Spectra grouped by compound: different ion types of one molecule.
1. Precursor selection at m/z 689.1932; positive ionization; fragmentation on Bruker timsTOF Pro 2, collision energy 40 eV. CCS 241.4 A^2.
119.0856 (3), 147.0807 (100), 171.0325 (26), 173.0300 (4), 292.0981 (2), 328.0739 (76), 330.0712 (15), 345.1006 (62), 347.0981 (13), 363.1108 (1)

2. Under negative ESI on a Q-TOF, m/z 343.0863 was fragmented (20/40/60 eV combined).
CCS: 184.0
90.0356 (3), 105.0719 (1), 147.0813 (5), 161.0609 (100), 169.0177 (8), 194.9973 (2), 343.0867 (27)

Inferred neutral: 344.0930 from 689.1932 as [2M+H]+; 344.0936 from 343.0863 as [M-H]-
{"formula": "C18H17ClN2O3", "fragments": "from the [2M+H]+ precursor, 345.1006 C18H18ClN2O3+, 328.0739 C18H15ClNO3+, 171.0325 C7H8ClN2O+, 147.0807 C10H11O+", "smiles": "Cc1cc2c(cc1C)C(C(=O)Nc1cc(C(N)=O)ccc1Cl)CO2", "name": "N-(5-carbamoyl-2-chlorophenyl)-5,6-dimethyl-2,3-dihydro-1-benzofuran-3-carboxamide"}
